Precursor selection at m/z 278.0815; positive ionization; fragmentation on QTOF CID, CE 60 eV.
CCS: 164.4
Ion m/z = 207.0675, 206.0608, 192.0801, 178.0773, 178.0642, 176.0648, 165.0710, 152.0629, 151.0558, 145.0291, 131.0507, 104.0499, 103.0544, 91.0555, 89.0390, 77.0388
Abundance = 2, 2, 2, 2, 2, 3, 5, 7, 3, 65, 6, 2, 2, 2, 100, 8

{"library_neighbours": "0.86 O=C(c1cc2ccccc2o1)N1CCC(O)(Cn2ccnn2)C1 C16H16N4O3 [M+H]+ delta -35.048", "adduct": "[M+H-CH3OH]+", "formula": "C18H15NO4", "fragments": "145.0291 C9H5O2+, 131.0507 C9H7O+, 89.0390 C7H5+, 77.0388 C6H5+", "groups": "ester, amide, methoxy, benzene ring, furan", "smiles": "COC(=O)c1ccc(C)c(NC(=O)c2cc3ccccc3o2)c1"}
